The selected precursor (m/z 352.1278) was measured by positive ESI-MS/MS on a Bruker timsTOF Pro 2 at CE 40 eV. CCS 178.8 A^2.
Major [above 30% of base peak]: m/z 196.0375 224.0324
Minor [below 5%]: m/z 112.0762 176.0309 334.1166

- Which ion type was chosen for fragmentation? [M+H]+
- Formulas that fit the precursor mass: C20H18FN3S (-0.1 ppm), C10H16F3N9S (+1.1 ppm), C17H16F3N3O2 (+3.0 ppm), C14H17N5O6 (+7.5 ppm); 80 CHNOPSFCl formulas within 10 ppm
- Elemental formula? C17H16F3N3O2
- Proposed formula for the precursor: C17H17F3N3O2+
- For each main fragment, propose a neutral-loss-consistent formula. 224.0324 C11H5F3NO+; 196.0375 C10H5F3N+; 176.0309 C10H4F2N+
- Report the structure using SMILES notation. O=C1CCCC(CNC(=O)c2cnc3ccccc3c2C(F)(F)F)N1
